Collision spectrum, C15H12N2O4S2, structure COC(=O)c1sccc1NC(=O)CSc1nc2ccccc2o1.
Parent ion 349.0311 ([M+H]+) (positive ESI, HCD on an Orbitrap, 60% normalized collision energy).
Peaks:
HIGH at m/z 95.0488 105.0444 164.0162 [C8H6NOS+].
MID at m/z 53.0384 77.0383 [C6H5+] 104.0491 120.0441 [C7H6NO+] 126.0005 [C5H4NOS+] 132.0441 136.0213 [C7H6NS+] 138.0005 [C6H4NOS+] 151.9798 [C6H2NO2S+] 169.9727 [C6H4NOS2+] 192.0112 [C9H6NO2S+] 197.9674 [C7H4NO2S2+].
LOW at m/z 51.0228 110.0056 [C5H4NS+] 153.9954 [C6H4NO2S+] 156.0110 [C6H6NO2S+].
